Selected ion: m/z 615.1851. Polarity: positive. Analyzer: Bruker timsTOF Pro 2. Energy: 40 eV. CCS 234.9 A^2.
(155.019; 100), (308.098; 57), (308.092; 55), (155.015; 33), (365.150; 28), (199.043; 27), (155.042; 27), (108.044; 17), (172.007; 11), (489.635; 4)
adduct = [2M+H]+
formula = C15H17NO4S
precursor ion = C30H35N2O8S2+
smiles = CCOc1ccc(C)cc1S(=O)(=O)Nc1cccc(O)c1
